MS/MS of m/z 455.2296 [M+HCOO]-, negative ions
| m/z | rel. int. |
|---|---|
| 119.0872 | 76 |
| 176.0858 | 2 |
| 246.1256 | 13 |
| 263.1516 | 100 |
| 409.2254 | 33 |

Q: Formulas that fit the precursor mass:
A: C23H30N4O3 (-1.0 ppm), C20H39FO3S2 (-2.6 ppm), C23H33ClF2N2 (+3.3 ppm), C23H35FO3S (+5.6 ppm); 68 CHNOPSFCl formulas within 10 ppm
Q: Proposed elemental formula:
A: C23H30N4O3
Q: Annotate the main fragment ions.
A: 409.2254 C23H29N4O3-, 263.1516 C13H19N4O2-, 246.1256 C13H16N3O2-, 119.0872 C9H11-
Q: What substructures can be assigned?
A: amide, benzene ring, morpholine, pyrazole
Q: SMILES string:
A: CCc1ccc(CC(=O)NCC2CCn3ncc(C(=O)N4CCOCC4)c3C2)cc1
Q: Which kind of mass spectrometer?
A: Bruker timsTOF Pro 2
Q: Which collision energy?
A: 40 eV
Q: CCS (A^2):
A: 208.5
